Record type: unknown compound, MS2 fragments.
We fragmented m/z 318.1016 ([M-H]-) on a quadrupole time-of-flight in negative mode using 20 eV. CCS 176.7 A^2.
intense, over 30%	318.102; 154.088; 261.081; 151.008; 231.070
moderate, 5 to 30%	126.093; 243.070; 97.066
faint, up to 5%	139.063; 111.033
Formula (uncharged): C16H18ClN3O2
Structure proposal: C12(C(=O)NC)CCOCC1CN(c1cc(Cl)ccc1C#N)C2
